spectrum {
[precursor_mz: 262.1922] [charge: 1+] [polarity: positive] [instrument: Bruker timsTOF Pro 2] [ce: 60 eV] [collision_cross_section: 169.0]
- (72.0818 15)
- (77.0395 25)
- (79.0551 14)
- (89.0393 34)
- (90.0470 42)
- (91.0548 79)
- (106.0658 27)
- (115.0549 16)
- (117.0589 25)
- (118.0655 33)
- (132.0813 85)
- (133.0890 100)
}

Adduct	[M+H]+
Neutral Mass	261.1841
Formula	C15H23N3O
Smiles	c1ccc(CNC(=O)N2CCCC2)cc1NC(C)C
